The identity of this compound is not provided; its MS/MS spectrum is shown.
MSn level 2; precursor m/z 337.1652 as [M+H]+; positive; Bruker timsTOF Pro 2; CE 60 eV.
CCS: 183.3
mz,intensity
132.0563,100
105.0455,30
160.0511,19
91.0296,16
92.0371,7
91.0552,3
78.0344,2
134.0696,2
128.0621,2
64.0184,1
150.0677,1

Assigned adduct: [M+H]+. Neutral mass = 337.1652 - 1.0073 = 336.1579 Da.
Taking C19H20N4O2 from the 44 candidates at 10 ppm (-2.1 ppm error, RDBE 12).
What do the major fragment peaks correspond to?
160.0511 C8H6N3O+, loss of C11H15NO
132.0563 C7H6N3+, loss of C12H15NO2
Structural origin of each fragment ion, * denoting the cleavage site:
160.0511 *C(=O)c1ccnc2[nH]c(C)nc12
132.0563 *c1ccnc2[nH]c(C)nc12
ID: C1(CO)(c2ccccc2)CCN(C(=O)c2ccnc3[nH]c(C)nc23)C1  FORMULA: C19H20N4O2
